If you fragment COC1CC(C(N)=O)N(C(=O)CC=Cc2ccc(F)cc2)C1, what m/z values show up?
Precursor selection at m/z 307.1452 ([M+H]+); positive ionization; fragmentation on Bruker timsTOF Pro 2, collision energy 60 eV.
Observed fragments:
peak_mz,rel. int.,label
68.050,1000,C4H6N+
83.030,35,
89.039,26,
100.076,277,C5H10NO+
109.045,582,C7H6F+
115.055,949,C9H7+
133.045,498,C9H6F+
135.061,654,C9H8F+
145.045,57,C10H6F+
